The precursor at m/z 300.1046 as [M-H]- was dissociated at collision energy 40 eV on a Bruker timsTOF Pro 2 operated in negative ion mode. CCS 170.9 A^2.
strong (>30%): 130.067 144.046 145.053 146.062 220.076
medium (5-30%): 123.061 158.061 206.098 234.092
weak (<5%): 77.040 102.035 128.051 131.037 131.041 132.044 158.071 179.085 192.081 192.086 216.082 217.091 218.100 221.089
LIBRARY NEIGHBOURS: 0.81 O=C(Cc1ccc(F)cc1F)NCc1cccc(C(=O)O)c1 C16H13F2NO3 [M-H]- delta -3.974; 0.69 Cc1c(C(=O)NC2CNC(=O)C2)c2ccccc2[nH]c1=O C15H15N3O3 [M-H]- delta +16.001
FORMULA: C17H16FNO3
SMILES: CC(C(=O)NCc1cccc(C(=O)O)c1)c1ccccc1F
